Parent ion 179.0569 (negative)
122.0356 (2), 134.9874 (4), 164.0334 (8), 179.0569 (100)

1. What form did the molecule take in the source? [M-H]-
2. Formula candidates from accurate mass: C7H16OS2 (-0.4 ppm), C7H8N4O2 (-3.0 ppm), C6H12O6 (+4.4 ppm)
3. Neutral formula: C7H8N4O2
4. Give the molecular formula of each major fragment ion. 164.0334 C6H4N4O2-
5. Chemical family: Purines and purine derivatives
6. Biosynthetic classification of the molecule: Alkaloids / Pseudoalkaloids
7. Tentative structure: Cn1c(=O)c2[nH]cnc2n(C)c1=O
8. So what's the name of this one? theophylline
9. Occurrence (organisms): Paullinia cupana, Ilex paraguariensis and others
10. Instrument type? Orbitrap ID-X
11. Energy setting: NCE 20%
